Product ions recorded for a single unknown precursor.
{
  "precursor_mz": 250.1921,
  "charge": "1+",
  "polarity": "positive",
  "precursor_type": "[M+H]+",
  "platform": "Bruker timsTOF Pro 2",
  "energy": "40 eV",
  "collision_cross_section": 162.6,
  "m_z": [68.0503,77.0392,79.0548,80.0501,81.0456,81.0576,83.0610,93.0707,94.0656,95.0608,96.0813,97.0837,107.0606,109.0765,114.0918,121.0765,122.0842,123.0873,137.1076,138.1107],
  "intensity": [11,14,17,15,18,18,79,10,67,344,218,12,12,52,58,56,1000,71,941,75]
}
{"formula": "C14H23N3O", "name": "5-[(3-tert-butyl-1H-pyrazol-4-yl)methyl]-5-azaspiro[2.4]heptan-7-ol", "smiles": "N1(Cc2c[nH]nc2C(C)(C)C)CC(O)C2(CC2)C1"}
